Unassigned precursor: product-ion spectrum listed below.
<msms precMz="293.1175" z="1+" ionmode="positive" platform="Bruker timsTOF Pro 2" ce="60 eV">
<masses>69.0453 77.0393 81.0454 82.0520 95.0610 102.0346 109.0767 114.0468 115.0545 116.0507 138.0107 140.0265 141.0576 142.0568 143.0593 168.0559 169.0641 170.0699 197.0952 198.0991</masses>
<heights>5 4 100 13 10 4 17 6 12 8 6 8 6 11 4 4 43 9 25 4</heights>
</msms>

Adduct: [M+H]+
Neutral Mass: 292.1091
Precursor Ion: C14H18ClN4O+
Fragments: 140.0265 C7H7ClN+, 138.0107 C7H5ClN+, 116.0507 C8H6N+, 109.0767 C6H9N2+, 95.0610 C5H7N2+, 81.0454 C4H5N2+, 77.0393 C6H5+, 69.0453 C3H5N2+
Diagnostic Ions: 77.0393 = phenyl
Formula: C14H17ClN4O
Rdbe: 8
Groups: amide; aniline nitrogen; benzene ring; pyrazole; aryl chloride
Smiles: CCn1nccc1CNc1cc(C(=O)NC)ccc1Cl
Name: 4-chloro-3-{[(1-ethyl-1H-pyrazol-5-yl)methyl]amino}-N-methylbenzamide
